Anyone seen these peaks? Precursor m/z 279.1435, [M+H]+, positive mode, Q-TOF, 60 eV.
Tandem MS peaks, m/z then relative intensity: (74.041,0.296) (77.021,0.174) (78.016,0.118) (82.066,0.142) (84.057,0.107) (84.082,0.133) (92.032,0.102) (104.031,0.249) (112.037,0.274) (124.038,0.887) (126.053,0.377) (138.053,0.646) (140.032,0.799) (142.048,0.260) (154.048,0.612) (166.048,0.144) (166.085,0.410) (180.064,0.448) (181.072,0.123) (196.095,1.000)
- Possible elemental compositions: C13H21ClF2N2 (+0.3 ppm), C11H17F3N4O (+2.8 ppm), C13H23FO3S (+3.7 ppm), C9H22N6S2 (+5.3 ppm); 14 CHNOPSFCl formulas within 10 ppm
- Which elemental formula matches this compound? C11H17F3N4O
- For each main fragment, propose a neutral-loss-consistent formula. 196.095 C8H13F3NO+, 180.064 C7H9F3NO+, 166.085 C7H11F3N+, 154.048 C5H7F3NO+, 140.032 C4H5F3NO+, 138.053 C5H7F3N+, 126.053 C4H7F3N+, 124.038 C4H5F3N+
- How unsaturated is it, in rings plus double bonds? 4
- Output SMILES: O1C(C(F)(F)F)CN(Cc2nncn2C)CC1(C)C
